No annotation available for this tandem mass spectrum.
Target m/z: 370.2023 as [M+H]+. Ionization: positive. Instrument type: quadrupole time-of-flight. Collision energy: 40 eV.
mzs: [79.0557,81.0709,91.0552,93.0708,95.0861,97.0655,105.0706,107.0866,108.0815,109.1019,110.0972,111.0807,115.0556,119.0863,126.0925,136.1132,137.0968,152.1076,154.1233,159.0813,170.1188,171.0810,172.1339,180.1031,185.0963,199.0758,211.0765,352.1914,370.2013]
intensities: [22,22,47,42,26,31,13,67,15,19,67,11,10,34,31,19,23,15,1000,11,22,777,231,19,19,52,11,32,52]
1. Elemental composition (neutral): C22H27NO4
2. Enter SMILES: O=C(Cc1coc2cc3c(cc12)CCC3)N1CC(O)CC2(CCOCC2)C1
3. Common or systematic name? 1-{4-hydroxy-9-oxa-2-azaspiro[5.5]undecan-2-yl}-2-{5H,6H,7H-indeno[5,6-b]furan-3-yl}ethan-1-one
